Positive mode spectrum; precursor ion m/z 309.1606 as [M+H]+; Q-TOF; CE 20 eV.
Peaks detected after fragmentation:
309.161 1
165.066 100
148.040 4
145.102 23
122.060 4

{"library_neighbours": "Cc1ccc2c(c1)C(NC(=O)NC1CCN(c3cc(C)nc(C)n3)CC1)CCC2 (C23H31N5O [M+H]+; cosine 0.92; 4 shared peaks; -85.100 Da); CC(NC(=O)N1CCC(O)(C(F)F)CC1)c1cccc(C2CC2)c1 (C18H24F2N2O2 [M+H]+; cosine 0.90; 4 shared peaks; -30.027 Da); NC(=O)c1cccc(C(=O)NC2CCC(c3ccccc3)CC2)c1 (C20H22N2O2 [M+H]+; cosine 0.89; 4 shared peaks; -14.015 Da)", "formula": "C19H20N2O2", "fragments": "165.066 C8H9N2O2+, 148.040 C8H6NO2+, 145.102 C11H13+, 122.060 C7H8NO+", "rdbe": "11", "groups": "amide; benzene ring", "smiles": "C1Cc2ccccc2CC1(C)NC(=O)c1ccc(C(N)=O)cc1"}
